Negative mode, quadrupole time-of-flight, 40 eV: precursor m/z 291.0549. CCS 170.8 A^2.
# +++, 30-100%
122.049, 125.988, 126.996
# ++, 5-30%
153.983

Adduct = [M-H]-
Candidate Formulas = C7H19Cl2N4O2P (-0.3 ppm), C9H16ClF3N2OS (-0.8 ppm), C14H13ClN2O3 (+2.4 ppm); 61 CHNOPSFCl formulas within 10 ppm
Formula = C14H13ClN2O3
Smiles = COc1ccc(NC(=O)c2ccc(O)c(Cl)c2)c(C)n1
